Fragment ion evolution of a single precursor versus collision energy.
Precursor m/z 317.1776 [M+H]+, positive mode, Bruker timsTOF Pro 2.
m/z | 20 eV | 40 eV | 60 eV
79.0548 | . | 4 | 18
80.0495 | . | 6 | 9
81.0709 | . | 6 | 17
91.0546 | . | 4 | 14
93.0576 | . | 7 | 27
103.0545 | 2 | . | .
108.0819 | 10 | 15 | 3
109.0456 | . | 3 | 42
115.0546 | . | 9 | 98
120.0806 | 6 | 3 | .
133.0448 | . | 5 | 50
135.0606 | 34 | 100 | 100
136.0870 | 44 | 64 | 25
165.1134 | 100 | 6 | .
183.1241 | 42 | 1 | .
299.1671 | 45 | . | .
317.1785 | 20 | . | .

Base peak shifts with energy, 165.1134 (C8H13N4+) first, then 135.0606 (C9H8F+) at the top of the ramp.
{"formula": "C17H21FN4O", "smiles": "OC1(Cc2cn(C3CCc4c(F)cccc43)nn2)CCNCC1"}
